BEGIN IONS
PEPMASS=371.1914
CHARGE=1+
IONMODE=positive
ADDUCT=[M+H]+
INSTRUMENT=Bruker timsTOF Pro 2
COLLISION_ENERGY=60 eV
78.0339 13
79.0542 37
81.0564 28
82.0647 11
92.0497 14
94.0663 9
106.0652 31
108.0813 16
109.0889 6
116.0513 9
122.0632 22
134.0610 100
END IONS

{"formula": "C20H26N4OS", "smiles": "CN(Cc1nccs1)C1CC12CCN(Cc1cccc(C(N)=O)c1)CC2"}
